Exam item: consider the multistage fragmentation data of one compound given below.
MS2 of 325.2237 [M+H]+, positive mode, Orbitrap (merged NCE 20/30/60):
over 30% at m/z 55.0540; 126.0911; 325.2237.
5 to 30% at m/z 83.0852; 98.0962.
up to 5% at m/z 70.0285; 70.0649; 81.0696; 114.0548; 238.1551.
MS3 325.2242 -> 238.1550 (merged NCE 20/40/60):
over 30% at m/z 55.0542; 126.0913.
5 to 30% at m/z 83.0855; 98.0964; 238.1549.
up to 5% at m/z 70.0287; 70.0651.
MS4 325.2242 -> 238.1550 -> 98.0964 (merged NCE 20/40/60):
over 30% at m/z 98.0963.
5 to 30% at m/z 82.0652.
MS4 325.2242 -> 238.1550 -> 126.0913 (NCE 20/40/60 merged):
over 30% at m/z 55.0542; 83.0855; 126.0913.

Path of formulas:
C16H29N4O3+ -(C4H9NO)-> C12H20N3O2+ -(C6H8N2O2)-> C6H12N+
C16H29N4O3+ -(C4H9NO)-> C12H20N3O2+ -(C5H8N2O)-> C7H12NO+
{"formula": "C16H28N4O3", "smiles": "O=C(N1CCCCCC1)N1CCN(C(=O)N2CCOCC2)CC1", "name": "1-{[4-(4-morpholinylcarbonyl)-1-piperazinyl]carbonyl}azepane"}
